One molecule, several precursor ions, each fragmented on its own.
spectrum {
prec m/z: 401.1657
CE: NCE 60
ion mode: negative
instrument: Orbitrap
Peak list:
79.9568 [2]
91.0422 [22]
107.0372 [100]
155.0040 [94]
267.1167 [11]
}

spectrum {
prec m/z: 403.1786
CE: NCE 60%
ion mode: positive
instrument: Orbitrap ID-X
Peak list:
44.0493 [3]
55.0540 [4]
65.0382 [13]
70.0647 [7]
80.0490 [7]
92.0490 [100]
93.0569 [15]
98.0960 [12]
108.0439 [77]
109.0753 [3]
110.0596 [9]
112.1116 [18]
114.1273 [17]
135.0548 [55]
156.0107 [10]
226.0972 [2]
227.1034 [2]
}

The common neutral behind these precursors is 402.1730 from 401.1657 as [M-H]-; 402.1713 from 403.1786 as [M+H]+.
Formula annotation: C20H26N4O3S
Which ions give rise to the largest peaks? from the [M-H]- precursor, 267.1167 C13H19N2O2S-; 91.0422 C6H5N-
Propose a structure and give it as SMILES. CC1CC(C)CN(S(=O)(=O)c2ccc(NC(=O)NCc3cccnc3)cc2)C1
